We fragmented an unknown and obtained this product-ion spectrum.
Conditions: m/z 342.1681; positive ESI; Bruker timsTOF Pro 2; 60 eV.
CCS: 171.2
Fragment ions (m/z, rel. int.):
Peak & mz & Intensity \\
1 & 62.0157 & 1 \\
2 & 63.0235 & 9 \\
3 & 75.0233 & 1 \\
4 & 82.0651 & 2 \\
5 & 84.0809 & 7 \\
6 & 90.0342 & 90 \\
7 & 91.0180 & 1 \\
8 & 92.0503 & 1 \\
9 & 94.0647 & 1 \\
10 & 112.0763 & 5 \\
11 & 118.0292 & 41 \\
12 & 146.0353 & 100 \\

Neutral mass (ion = [M+H]+): 342.1681 - 1.0073 = 341.1608 Da.
44 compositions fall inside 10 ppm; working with C16H19N7O2 (+2.3 ppm; RDBE 11).
Explaining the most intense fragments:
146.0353 C7H4N3O+, loss of C9H16N4O
118.0292 C7H4NO+, loss of C9H16N6O
112.0763 C6H10NO+, loss of C10H10N6O
90.0342 C6H4N+, loss of C10H16N6O2
84.0809 C5H10N+, loss of C11H10N6O2; tetrahydropyridinium (piperidine type)
63.0235 C5H3+, loss of C11H17N7O2
Fragmentation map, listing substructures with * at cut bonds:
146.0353 *C(=O)c1cccc2nn[nH]c12
112.0763 *C(=O)N1CCC(*)CC1
84.0809 *C1CCN(*)CC1
Everything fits c12cccc(C(=O)N3CCC(c4nc(N(C)C)no4)CC3)c1[nH]nn2, a C16H19N7O2 molecule.
